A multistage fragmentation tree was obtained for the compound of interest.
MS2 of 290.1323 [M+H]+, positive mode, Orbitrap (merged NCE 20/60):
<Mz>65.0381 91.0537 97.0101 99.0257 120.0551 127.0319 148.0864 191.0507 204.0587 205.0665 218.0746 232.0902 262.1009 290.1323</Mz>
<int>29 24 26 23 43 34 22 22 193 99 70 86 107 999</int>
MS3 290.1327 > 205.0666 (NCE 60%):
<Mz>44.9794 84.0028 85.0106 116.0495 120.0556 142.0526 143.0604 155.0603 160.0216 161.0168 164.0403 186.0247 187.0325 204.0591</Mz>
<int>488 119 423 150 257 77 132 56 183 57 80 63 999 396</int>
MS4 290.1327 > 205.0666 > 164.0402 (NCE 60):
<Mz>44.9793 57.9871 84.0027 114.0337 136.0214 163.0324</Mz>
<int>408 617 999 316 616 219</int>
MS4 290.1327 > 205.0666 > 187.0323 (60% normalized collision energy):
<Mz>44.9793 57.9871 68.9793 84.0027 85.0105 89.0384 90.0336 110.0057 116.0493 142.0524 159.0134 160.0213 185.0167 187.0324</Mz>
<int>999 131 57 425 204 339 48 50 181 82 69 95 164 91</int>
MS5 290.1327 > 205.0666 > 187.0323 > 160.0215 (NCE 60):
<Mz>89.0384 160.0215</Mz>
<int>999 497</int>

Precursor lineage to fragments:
C15H20N3OS+ -(C5H9O)-> C10H11N3S+ -(C2H3N)-> C8H8N2S+
C15H20N3OS+ -(C5H9O)-> C10H11N3S+ -(H4N)-> C10H7N2S+ -(CHN)-> C9H6NS+
Anyone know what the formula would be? C15H19N3OS. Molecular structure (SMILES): CCNc1cc(-c2nc(C3CCOCC3)cs2)ccn1.
